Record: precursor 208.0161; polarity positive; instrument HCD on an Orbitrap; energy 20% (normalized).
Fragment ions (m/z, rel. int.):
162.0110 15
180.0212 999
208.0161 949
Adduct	[M+H]+
Candidate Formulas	C10H6ClNO2 (+0.6 ppm), C5H3F2N3O4 (-1.6 ppm), C8H2FN3O3 (+3.9 ppm), C6H7FNO4P (-4.1 ppm), C6H4F3N3S (+4.9 ppm); 9 CHNOPSFCl formulas within 5 ppm
Formula	C10H6ClNO2
Fragments	180.0212 C9H7ClNO+
Neutral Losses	CO (carbon monoxide) to 180.0212
Smiles	O=C(O)c1nc2ccccc2cc1Cl
